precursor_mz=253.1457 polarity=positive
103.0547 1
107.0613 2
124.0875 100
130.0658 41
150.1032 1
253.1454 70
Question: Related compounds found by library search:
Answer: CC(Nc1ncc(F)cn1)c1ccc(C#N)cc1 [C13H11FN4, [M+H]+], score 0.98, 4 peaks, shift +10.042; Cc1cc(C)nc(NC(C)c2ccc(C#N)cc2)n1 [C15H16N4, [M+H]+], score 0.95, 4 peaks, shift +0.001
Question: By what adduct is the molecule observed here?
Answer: [M+H]+
Question: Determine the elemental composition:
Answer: C15H16N4
Question: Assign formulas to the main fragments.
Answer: 130.0658 C9H8N+, 124.0875 C6H10N3+
Question: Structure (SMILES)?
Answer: Cc1cnc(NC(C)c2ccc(C#N)cc2)nc1C
Question: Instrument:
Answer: Bruker timsTOF Pro 2
Question: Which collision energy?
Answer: 20 eV
